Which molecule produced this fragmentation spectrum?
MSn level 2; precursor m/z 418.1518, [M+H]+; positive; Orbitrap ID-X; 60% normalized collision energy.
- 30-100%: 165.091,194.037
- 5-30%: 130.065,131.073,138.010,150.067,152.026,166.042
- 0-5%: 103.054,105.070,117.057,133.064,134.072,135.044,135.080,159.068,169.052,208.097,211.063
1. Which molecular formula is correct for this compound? C21H24ClN3O4
2. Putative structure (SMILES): COc1ccc(CCNC(=O)NC2CC(=O)N(c3ccc(Cl)cc3)C2)cc1OC
